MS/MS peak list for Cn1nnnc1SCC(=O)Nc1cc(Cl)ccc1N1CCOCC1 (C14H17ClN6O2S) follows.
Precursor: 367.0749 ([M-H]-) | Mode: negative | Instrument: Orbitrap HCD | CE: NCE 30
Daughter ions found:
mz_values = [42.010, 55.030, 115.008, 220.041, 268.020, 293.092, 367.075];
intensity_values = [8, 31, 100, 3, 4, 6, 4];
assignment = ["", "", "C2H3N4S-", "", "C12H11ClNO2S-", "", "C14H16ClN6O2S-"]
